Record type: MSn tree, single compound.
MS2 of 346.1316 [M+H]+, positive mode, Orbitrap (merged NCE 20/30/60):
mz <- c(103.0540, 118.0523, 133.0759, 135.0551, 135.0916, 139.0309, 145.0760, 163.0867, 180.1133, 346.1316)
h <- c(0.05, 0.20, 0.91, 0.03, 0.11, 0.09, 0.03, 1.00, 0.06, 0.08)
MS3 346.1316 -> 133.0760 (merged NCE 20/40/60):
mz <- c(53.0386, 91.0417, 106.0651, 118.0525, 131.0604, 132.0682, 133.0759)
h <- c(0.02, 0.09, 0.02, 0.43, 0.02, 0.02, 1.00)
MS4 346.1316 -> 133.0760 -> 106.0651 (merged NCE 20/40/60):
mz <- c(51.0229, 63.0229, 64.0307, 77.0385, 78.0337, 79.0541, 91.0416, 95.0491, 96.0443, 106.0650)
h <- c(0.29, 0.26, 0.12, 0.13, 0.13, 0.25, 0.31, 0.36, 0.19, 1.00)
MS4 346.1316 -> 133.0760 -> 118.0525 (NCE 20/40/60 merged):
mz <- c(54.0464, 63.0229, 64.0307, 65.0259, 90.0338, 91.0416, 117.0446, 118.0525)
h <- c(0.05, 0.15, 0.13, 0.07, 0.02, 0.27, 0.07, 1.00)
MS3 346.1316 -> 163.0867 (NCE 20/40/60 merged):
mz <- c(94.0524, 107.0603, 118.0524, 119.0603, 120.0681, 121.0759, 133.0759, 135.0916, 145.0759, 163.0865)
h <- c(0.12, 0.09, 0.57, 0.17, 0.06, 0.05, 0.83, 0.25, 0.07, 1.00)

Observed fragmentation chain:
C18H21ClN3O2+ -(C10H12ClNO2)-> C8H9N2+ -(CHN)-> C7H8N+
C18H21ClN3O2+ -(C10H12ClNO2)-> C8H9N2+ -(CH3)-> C7H6N2+
C18H21ClN3O2+ -(C9H10ClNO)-> C9H11N2O+
{"formula": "C18H20ClN3O2", "smiles": "c1(CCC(=O)NC2(c3ncccn3)CCOCC2)cccc(Cl)c1", "name": "3-(3-chlorophenyl)-N-[4-(pyrimidin-2-yl)oxan-4-yl]propanamide"}
